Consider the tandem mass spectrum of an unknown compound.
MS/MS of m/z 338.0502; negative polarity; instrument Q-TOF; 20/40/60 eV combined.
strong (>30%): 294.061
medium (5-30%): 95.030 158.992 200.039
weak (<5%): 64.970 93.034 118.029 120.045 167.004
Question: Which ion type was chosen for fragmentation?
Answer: [M-H]-
Question: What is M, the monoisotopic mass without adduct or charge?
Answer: 339.0577
Question: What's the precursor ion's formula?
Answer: C15H13FNO5S-
Question: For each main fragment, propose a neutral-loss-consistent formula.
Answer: 294.061 C14H13FNO3S-, 200.039 C8H10NO3S-, 158.992 C6H4FO2S-, 120.045 C7H6NO-, 95.030 C6H4F-
Question: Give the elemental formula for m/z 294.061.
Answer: C14H13FNO3S-
Question: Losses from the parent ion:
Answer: CO2 (carbon dioxide) to 294.061
Question: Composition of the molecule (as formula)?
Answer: C15H14FNO5S
Question: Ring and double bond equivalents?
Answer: 9
Question: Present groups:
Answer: carboxylic acid; methoxy; sulfonamide; benzene ring; aryl fluoride
Question: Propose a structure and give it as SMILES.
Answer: COc1ccccc1CNS(=O)(=O)c1ccc(F)c(C(=O)O)c1
